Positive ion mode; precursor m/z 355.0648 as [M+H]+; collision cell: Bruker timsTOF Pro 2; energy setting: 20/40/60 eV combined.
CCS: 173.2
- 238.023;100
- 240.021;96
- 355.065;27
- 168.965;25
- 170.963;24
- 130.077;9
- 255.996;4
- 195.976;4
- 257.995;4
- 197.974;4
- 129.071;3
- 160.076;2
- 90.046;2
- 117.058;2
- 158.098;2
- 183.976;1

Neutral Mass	354.0579
Formula	C15H19BrN2O3
Smiles	CN(CC(=O)O)C(=O)C(c1cccc(Br)c1)N1CCCC1
